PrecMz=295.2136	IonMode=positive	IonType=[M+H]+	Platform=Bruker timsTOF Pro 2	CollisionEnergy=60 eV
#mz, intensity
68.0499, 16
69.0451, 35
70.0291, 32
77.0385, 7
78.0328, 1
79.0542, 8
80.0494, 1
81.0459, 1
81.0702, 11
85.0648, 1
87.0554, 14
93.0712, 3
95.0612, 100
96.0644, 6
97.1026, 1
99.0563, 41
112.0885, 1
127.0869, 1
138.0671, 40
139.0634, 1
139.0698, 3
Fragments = 138.0671 C6H8N3O+, 99.0563 C4H7N2O+, 95.0612 C5H7N2+, 70.0291 C3H4NO+, 69.0451 C3H5N2+
Formula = C15H26N4O2
Rdbe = 5
Groups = urea; pyrazole
Smiles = CC(C)(C)C1OCCC1CNC(=O)NCCn1cccn1
Name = 3-{[(2S,3R)-2-tert-butyloxolan-3-yl]methyl}-1-[2-(1H-pyrazol-1-yl)ethyl]urea
